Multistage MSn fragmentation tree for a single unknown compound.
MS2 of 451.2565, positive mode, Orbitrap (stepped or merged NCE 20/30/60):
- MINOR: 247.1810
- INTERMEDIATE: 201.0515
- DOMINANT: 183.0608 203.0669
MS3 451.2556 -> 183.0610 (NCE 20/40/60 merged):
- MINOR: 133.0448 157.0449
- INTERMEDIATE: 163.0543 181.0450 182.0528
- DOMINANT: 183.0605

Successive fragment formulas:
C28H33F2N2O+ -(C15H25FN2O)-> C13H8F+
Adduct	[M+H]+
Formula	C28H32F2N2O
Class	Benzene and substituted derivatives / Diphenylmethanes
Smiles	Fc1ccc(C(OCCN2CCN(CCCc3ccccc3)CC2)c2ccc(F)cc2)cc1
Name	Vanoxerine
